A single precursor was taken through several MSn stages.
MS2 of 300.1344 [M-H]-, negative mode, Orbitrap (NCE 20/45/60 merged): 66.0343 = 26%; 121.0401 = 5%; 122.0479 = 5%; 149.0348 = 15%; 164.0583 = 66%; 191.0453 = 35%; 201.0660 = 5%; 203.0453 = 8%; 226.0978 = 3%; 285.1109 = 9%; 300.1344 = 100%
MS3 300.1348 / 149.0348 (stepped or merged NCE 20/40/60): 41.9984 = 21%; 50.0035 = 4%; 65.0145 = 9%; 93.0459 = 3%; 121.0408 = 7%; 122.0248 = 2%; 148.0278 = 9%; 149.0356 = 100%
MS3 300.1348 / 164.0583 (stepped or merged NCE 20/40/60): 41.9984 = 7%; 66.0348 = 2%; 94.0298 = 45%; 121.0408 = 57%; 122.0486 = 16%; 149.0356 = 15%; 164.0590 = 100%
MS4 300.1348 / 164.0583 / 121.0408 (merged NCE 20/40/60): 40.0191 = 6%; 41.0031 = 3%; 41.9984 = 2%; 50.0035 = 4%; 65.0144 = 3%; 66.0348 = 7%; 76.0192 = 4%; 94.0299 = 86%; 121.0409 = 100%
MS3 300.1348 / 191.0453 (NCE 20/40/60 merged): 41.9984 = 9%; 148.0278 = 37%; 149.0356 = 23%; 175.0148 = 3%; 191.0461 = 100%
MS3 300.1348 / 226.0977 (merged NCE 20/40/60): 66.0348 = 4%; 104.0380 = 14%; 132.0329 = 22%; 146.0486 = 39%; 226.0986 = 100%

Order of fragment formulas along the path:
C16H18N3O3-, minus C8H10NO gives C8H8N2O2-, minus C2H3O gives C6H5N2O-
C16H18N3O3-, minus C7H11N gives C9H7N2O3-
C16H18N3O3-, minus C3H6O2 gives C13H12N3O-
Formula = C16H19N3O3
Smiles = COc1ccc(NC(C)=O)cc1NC(=O)CCn1cccc1
Name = N-[5-(acetylamino)-2-methoxyphenyl]-3-(1H-pyrrol-1-yl)propanamide
